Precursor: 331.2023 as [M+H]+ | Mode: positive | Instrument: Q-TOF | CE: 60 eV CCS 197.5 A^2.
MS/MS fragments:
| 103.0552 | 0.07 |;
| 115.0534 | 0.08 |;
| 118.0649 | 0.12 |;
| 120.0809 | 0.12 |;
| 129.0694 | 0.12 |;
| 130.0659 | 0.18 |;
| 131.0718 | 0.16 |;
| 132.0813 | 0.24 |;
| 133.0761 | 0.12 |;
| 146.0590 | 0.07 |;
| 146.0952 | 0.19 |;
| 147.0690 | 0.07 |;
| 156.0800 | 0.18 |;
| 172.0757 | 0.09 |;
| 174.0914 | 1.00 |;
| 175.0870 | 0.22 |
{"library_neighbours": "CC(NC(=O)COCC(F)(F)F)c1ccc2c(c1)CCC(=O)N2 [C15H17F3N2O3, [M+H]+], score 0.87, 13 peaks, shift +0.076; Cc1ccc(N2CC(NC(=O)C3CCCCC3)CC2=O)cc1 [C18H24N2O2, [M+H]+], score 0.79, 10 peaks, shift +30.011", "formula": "C19H26N2O3", "fragments": "175.0870 C10H11N2O+; 174.0914 C11H12NO+; 156.0800 C11H10N+; 146.0952 C10H12N+; 132.0813 C9H10N+; 130.0659 C9H8N+; 129.0694 C10H9+; 120.0809 C8H10N+", "smiles": "CC(NC(=O)COC1CCCCC1)c1ccc2c(c1)CCC(=O)N2"}
